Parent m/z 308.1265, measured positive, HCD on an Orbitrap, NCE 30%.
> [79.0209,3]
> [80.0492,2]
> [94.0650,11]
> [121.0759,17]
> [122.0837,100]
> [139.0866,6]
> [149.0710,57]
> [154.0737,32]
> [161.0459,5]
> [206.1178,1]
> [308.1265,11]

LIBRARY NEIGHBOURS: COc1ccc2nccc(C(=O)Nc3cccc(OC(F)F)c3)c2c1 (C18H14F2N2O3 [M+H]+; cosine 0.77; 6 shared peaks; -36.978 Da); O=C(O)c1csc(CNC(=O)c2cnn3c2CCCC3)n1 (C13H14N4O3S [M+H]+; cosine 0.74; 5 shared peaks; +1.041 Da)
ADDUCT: [M+H]+
NEUTRAL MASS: 307.1182
CANDIDATE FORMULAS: C9H18ClF4N5 (+1.7 ppm), C15H13N7O (+3.5 ppm), C11H18FN3O6 (+4.1 ppm); 22 CHNOPSFCl formulas within 5 ppm
FORMULA: C15H13N7O
GROUPS: pyridine; imidazole
SMILES: n1c(-c2cnc3cnccn23)noc1-c1ccnc(N(C)C)c1
NAME: 4-(3-{imidazo[1,2-a]pyrazin-3-yl}-1,2,4-oxadiazol-5-yl)-N,N-dimethylpyridin-2-amine
